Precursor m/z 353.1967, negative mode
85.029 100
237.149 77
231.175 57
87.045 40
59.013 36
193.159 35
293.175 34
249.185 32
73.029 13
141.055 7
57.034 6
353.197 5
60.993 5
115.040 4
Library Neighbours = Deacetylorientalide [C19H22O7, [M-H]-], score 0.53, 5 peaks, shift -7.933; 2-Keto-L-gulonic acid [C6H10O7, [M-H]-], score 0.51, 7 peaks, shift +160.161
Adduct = [M-H]-
Candidate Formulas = C19H30O6 (-0.7 ppm), C14H31ClN4O4 (+1.7 ppm), C15H27ClN8 (-2.1 ppm), C20H34OS2 (-3.2 ppm), C12H27FN6O5 (+3.6 ppm); 20 CHNOPSFCl formulas within 5 ppm
Formula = C19H30O6
Precursor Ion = C19H29O6-
Fragments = 237.149 C14H21O3-, 231.175 C16H23O-, 87.045 C4H7O2-, 85.029 C4H5O2-, 59.013 C2H3O2-
Diagnostic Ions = 59.013 = acetate or sugar cross-ring ion
Class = Carboxylic acids and derivatives / Dicarboxylic acids and derivatives
Groups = carboxylic acid, ester, alcohol
Smiles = CC(=O)OC1C(O)C(C)(O)C(C=CC(=O)O)C2(C)CCCC(C)(C)C12
Instrument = Orbitrap ID-X
Collision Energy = 30% (normalized)
